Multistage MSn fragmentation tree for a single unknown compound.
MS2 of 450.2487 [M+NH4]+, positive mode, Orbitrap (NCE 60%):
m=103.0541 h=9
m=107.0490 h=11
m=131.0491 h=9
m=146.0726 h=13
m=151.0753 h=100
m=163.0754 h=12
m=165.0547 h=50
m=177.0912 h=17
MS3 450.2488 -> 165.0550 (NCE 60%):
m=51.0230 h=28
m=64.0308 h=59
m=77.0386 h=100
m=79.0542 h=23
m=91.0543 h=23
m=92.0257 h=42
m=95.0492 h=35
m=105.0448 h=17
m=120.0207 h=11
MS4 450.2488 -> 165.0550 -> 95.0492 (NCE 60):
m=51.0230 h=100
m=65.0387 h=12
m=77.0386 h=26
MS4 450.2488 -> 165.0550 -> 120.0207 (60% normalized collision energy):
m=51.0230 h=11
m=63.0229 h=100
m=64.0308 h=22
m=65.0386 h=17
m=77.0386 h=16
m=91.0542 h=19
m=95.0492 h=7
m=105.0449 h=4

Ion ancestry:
C24H36NO7+ -(C15H27NO4)-> C9H9O3+ -(C3H2O2)-> C6H7O+
C24H36NO7+ -(C15H27NO4)-> C9H9O3+ -(C2H5O)-> C7H4O2+
- Which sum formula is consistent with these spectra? C24H32O7
- Which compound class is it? Lignans, neolignans and related compounds > Dibenzylbutane lignans
- Biosynthetic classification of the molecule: Shikimates and Phenylpropanoids; Lignans; Dibenzylbutane lignans
- What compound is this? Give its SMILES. COCC(Cc1ccc(OC)c(OC)c1)C(COC)Cc1cc(OC)c2c(c1)OCO2
- Identity: Niranthin
- Source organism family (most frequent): Phyllanthaceae
